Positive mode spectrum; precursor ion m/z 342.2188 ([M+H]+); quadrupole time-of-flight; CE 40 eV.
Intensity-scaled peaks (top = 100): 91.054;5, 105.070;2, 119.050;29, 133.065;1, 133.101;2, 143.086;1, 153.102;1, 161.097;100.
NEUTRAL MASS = 341.2103
FRAGMENTS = 161.097 C11H13O+; 119.050 C8H7O+; 91.054 C7H7+
FORMULA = C20H27N3O2
RDBE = 9
SMILES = Cn1cc(C2OCCC2CNCc2cccc3c2OC(C)(C)C3)cn1
